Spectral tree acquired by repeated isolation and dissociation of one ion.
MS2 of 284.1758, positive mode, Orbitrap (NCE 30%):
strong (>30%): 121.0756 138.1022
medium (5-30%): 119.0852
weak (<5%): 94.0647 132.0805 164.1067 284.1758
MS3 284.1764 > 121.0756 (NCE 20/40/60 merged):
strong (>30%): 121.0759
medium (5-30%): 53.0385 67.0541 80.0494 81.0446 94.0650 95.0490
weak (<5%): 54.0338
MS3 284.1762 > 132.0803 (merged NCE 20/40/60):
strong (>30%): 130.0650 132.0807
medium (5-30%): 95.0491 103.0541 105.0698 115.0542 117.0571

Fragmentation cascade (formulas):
C17H22N3O+ -(C10H13NO)-> C7H9N2+
C17H22N3O+ -(C8H12N2O)-> C9H10N+
{"adduct": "[M+H]+", "formula": "C17H21N3O", "smiles": "O=C(Cc1cccc(CC)c1)NC1CCc2[nH]ncc2C1"}
